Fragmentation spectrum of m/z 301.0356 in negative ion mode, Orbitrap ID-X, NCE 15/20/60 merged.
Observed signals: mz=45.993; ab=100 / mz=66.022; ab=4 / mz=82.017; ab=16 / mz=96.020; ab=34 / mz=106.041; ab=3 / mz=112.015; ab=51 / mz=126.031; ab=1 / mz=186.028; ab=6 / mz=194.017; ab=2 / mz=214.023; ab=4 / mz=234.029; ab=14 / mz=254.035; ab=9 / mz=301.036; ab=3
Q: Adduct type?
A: [M-H]-
Q: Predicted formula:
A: C8H7F5N4O3
Q: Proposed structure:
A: O=C(Cn1ccnc1[N+](=O)[O-])NCC(F)(F)C(F)(F)F
Q: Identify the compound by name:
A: EF-5
